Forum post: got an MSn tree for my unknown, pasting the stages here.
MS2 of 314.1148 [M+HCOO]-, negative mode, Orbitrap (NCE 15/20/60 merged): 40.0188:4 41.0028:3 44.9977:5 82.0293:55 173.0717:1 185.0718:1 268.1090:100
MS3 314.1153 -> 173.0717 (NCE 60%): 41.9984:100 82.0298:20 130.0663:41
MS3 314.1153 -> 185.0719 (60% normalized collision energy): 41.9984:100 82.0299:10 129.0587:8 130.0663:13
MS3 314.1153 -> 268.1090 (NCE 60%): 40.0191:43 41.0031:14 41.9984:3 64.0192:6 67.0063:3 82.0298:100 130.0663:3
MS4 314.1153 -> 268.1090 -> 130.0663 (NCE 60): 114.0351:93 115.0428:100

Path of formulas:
C16H16N3O4- -(C6H7NO3)-> C10H9N2O-
C16H16N3O4- -(C5H7NO3)-> C11H9N2O-
C16H16N3O4- -(CH2O2)-> C15H14N3O2- -(C6H6N2O2)-> C9H8N-
Formula: C15H15N3O2
Smiles: Cc1ccc2[nH]c(C(=O)NCc3cc(C)on3)cc2c1
